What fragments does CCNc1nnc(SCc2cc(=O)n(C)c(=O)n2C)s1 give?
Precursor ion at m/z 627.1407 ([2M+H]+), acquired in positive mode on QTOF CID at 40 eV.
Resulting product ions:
<peaks>
  314.074: 100
  155.080: 19
  130.044: 13
  142.043: 11
  185.038: 10
  244.021: 8
  88.022: 7
</peaks>
CCS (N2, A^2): 229.4
